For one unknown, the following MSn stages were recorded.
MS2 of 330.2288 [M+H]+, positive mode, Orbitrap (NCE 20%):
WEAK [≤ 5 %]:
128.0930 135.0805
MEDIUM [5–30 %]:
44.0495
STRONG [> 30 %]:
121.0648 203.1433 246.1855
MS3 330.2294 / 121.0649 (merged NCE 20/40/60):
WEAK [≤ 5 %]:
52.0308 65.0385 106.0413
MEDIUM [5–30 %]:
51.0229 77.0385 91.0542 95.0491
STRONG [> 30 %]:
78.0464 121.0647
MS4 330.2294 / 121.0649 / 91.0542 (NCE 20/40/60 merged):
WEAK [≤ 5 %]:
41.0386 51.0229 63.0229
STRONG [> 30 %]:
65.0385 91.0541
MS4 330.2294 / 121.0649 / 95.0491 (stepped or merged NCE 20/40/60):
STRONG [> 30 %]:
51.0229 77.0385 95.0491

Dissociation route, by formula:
C18H28N5O+, minus C10H19N5 gives C8H9O+, minus CH2O gives C7H7+
C18H28N5O+, minus C10H19N5 gives C8H9O+, minus C2H2 gives C6H7O+
Question: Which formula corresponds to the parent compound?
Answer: C18H27N5O
Question: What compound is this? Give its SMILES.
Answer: COc1ccc(C2(CNC(C)c3nnnn3C)CCCCC2)cc1
